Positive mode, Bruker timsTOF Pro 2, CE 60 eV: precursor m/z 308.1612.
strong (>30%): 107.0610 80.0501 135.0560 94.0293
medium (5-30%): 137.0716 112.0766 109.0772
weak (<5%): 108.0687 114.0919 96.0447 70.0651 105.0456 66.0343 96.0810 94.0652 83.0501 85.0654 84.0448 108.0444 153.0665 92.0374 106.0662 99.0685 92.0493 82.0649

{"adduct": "[M+H]+", "formula": "C15H21N3O4", "smiles": "Cc1ncc(C(=O)N(CCC(=O)O)CC2CCCO2)c(C)n1"}
